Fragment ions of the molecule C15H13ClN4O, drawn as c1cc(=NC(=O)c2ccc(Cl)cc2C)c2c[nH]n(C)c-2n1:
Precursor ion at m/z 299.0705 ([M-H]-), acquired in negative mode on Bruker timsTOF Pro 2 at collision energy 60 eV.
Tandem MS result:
65.0153   2%;
79.0304   2%;
89.0144   2%;
90.0101   4%;
91.0301   7%;
92.0258   2%;
118.0414   7% <C6H4N3->;
120.0558   3%;
131.0366   38% <C6H3N4->;
132.0441   100%;
145.0520   8% <C7H5N4->;
147.0676   57% <C7H7N4->
CCS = 170.3
